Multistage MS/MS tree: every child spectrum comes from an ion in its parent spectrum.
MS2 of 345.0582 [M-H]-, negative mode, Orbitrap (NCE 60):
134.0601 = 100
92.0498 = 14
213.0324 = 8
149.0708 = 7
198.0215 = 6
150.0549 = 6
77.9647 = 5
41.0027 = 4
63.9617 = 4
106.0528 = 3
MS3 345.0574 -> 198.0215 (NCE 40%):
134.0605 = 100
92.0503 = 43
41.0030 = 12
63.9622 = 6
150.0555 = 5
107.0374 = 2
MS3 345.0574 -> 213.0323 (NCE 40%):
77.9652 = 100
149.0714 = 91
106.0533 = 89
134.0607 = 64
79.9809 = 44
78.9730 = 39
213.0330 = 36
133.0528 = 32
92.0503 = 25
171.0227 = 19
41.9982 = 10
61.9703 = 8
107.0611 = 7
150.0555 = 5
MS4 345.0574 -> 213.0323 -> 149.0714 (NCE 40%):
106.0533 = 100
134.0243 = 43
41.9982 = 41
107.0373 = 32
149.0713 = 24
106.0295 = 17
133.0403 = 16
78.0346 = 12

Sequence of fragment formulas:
C13H17N2O5S2- -(C5H9NO2S)-> C8H8NO3S-
C13H17N2O5S2- -(C5H8O2S)-> C8H9N2O3S-
- What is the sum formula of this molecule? C13H18N2O5S2
- Give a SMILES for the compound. CSCCC(NS(=O)(=O)c1ccc(NC(C)=O)cc1)C(=O)O
